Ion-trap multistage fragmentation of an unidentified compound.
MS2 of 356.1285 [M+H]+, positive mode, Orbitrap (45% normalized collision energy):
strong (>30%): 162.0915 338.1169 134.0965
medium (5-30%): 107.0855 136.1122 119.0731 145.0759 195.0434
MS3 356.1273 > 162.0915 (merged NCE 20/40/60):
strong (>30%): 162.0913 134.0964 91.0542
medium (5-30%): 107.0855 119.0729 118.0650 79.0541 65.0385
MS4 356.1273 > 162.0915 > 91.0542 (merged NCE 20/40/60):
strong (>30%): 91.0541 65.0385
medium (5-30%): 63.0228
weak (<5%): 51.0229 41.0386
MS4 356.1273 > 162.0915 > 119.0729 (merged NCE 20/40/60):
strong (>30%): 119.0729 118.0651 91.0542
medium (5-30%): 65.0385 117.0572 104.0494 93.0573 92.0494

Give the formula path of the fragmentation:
C18H19ClN5O+ -(C8H7ClN4)-> C10H12NO+ -(C2H3O)-> C8H9N+
Formula: C18H18ClN5O
Smiles: Cc1nc(C(C)C)ccc1C(=O)Nc1ccn(-c2ncccc2Cl)n1
